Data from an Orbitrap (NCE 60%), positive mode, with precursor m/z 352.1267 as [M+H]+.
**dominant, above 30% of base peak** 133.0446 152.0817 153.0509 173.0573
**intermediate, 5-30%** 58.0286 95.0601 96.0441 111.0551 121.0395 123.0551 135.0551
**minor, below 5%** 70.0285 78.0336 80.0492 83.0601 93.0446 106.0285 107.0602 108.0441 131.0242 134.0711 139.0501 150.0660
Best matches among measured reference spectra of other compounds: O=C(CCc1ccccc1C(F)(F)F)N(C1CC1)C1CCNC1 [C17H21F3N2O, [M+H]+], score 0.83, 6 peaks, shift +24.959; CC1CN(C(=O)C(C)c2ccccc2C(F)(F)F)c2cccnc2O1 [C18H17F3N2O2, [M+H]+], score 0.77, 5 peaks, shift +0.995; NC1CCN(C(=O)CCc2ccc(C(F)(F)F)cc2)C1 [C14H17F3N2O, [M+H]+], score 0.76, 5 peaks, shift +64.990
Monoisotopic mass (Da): 351.1195
Formula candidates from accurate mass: C17H16F3N3O2 (-0.1 ppm), C12H22N3O7P (-0.3 ppm), C16H27Cl2NOS (+1.1 ppm), C12H14FN9O3 (-2.7 ppm), C10H23ClFN3O7 (-4.1 ppm); 42 CHNOPSFCl formulas within 5 ppm
Which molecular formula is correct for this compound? C17H16F3N3O2
Interpreted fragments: 173.0573 C9H8F3+; 153.0509 C9H7F2+; 152.0817 C7H10N3O+; 135.0551 C7H7N2O+; 133.0446 C9H6F+
Structure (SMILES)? CNC(=O)c1ccc(NC(=O)C(C)c2ccc(C(F)(F)F)cc2)nc1
